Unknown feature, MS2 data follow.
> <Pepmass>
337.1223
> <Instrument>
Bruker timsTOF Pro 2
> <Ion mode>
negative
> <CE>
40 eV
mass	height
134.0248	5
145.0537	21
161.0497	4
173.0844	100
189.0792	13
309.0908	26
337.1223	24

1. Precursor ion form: [M-H]-
2. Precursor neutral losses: C2H4 (ethylene) to 309.0908
3. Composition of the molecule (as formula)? C16H22N2O4S
4. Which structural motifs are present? amide; alcohol; sulfonamide; benzene ring; piperidine
5. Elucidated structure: O=C(Nc1ccc(S(=O)(=O)N2CCCC(O)C2)cc1)C1CCC1
